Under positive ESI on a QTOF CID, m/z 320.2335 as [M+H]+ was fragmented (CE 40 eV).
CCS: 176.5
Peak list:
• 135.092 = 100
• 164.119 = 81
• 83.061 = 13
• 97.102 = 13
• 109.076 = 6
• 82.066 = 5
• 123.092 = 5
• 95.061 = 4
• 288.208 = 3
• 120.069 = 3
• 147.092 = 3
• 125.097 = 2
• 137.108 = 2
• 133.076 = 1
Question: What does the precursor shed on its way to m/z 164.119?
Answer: C9H16O2
Question: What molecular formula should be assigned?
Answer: C18H29N3O2
Question: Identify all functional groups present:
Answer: amide, methoxy, piperidine, imidazole
Question: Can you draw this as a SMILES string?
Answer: COC1(c2nccn2C)CCN(C(=O)CC2CCCCC2)CC1
